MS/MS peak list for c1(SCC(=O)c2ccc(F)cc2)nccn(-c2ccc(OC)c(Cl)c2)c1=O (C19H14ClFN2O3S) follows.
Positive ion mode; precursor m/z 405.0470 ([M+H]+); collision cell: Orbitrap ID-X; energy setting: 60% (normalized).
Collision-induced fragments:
LARGE [>30%]: 123.0238 [C7H4FO+]. MEDIUM [5-30%]: 113.0395 123.0347. SMALL [<5%]: 109.0446 [C7H6F+].
